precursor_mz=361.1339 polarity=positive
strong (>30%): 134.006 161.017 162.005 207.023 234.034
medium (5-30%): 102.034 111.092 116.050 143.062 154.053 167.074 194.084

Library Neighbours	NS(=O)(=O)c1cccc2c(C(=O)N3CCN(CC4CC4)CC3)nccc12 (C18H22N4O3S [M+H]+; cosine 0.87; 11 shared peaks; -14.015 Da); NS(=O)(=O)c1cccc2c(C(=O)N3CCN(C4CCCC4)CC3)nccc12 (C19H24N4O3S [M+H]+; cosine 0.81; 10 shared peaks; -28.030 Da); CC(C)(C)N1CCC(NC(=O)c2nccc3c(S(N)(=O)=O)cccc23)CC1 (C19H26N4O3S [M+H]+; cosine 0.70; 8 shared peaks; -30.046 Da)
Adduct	[M+H]+
Neutral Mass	360.1256
Formula	C17H20N4O3S
Smiles	NS(=O)(=O)c1cccc2c(C(=O)N3CCN(C4CC4)CC3)nccc12
Instrument	Bruker timsTOF Pro 2
Collision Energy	60 eV
Ccs	184.4
